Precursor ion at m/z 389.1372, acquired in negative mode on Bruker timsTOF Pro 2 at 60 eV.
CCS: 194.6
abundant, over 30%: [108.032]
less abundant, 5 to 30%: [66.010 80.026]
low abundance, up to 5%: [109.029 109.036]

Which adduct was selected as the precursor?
[M-H]-
MolecularFormula:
C20H18N6O3
Top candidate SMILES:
Cc1cccc(Oc2cccc(NC(=O)CCc3nc(-c4nnc[nH]4)no3)c2)c1
Which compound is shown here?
N-[3-(3-methylphenoxy)phenyl]-3-[3-(4H-1,2,4-triazol-3-yl)-1,2,4-oxadiazol-5-yl]propanamide
